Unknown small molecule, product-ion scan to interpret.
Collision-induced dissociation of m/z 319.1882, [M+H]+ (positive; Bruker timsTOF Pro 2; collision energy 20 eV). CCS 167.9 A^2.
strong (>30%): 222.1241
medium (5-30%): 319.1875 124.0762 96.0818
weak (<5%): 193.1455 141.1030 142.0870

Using [M+H]+, the arithmetic 319.1882 - 1.0073 gives 318.1809 Da for M.
24 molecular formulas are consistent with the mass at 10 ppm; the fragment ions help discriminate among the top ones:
C17H25F3O2 +0.8 ppm, 83%
C15H22N6O2 +1.6 ppm, 100%
C15H30N2OS2 +3.0 ppm, 99%
C10H23ClN10 +4.3 ppm, 97%
C19H26O4 -6.9 ppm, 87%
Coverage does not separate C15H22N6O2 from C15H30N2OS2; the formula is C15H22N6O2 (+1.6 ppm, RDBE 8).
Sub-formulas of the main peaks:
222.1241 C11H16N3O2+, loss of C4H7N3
193.1455 C10H17N4+, loss of C5H6N2O2
124.0762 C7H10NO+, loss of C8H13N5O
96.0818 C6H10N+, loss of C9H13N5O2
Fragment-to-structure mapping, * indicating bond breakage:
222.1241 *CC1CCCN1CC(=O)Nc1cc(C)no1
193.1455 *CN1CCCC1Cn1nc(C)nc1C
124.0762 *CC1CCCN1CC(*)=O
96.0818 *CC1CCCN1C*
Conclusion: 2-{2-[(3,5-dimethyl-1H-1,2,4-triazol-1-yl)methyl]pyrrolidin-1-yl}-N-(3-methyl-1,2-oxazol-5-yl)acetamide, C15H22N6O2, Cc1cc(NC(=O)CN2CCCC2Cn2nc(C)nc2C)on1.
